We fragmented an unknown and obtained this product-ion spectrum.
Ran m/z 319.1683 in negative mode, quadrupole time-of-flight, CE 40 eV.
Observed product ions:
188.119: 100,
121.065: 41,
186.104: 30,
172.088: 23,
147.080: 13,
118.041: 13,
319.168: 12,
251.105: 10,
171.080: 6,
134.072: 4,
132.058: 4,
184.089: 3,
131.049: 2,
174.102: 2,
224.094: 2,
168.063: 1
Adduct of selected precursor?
[M-H]-
State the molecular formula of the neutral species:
C18H20N6
State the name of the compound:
3-[(3R,4R)-3-cyclopropyl-4-(3-cyclopropyl-1H-1,2,4-triazol-5-yl)pyrrolidin-1-yl]pyridine-4-carbonitrile
Proposed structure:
N#Cc1ccncc1N1CC(c2nc(C3CC3)n[nH]2)C(C2CC2)C1
